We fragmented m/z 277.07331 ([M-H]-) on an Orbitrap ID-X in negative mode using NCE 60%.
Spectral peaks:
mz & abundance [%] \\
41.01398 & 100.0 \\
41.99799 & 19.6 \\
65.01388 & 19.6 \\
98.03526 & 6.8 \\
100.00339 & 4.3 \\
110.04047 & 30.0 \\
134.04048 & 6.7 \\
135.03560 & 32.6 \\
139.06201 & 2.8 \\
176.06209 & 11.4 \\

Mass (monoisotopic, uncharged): 278.0815
Interpret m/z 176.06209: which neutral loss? C3H3NO3
Which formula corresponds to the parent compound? C12H11FN4O3
Can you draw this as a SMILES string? Cc1nc(C(=O)NCC(=O)O)nn1-c1ccc(F)cc1
